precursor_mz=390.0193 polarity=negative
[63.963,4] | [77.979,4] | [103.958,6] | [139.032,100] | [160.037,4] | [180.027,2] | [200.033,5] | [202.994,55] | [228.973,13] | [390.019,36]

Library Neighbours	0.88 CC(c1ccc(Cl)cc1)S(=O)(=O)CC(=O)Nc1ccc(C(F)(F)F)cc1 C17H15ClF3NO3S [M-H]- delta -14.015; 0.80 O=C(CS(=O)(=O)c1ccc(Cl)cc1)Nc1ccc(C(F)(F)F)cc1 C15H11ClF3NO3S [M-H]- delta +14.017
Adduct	[M-H]-
Neutral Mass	391.0257
Candidate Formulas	C10H12ClF6NO6 (+2.2 ppm), C16H13ClF3NO3S (+2.3 ppm), C14H7ClFN7O4 (+8.6 ppm); 202 CHNOPSFCl formulas within 10 ppm
Formula	C16H13ClF3NO3S
Fragments	228.973 C9H6ClO3S-, 202.994 C8H8ClO2S-, 103.958 C2O3S-
Rdbe	9
Name	2-[(4-chlorophenyl)methanesulfonyl]-N-[3-(trifluoromethyl)phenyl]acetamide
Smiles	O=C(CS(=O)(=O)Cc1ccc(Cl)cc1)Nc1cccc(C(F)(F)F)c1
Instrument	Bruker timsTOF Pro 2
Collision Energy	stepped 20/40/60 eV
Ccs	184.5
